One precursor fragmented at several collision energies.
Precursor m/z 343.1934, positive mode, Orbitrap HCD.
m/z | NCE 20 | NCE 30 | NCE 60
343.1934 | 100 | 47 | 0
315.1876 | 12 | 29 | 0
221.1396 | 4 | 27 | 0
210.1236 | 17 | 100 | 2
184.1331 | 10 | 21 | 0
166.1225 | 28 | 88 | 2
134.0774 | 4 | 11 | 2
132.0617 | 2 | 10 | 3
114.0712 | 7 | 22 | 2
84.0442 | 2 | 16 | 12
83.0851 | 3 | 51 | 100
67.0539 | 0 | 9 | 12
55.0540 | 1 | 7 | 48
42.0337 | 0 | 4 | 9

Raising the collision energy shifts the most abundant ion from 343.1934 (C16H25F2N4O2+) to 83.0851 (C6H11+).
{"adduct": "[M+H]+", "fragments": "221.1396 C11H17N4O+, 134.0774 C6H10F2N+, 114.0712 C6H9FN+, 84.0442 C4H6NO+, 83.0851 C6H11+, 67.0539 C5H7+, 55.0540 C4H7+", "formula": "C16H24F2N4O2", "smiles": "Cc1c(C(=O)N2CCC(F)(F)C(CO)C2)nnn1CC1CCCC1"}
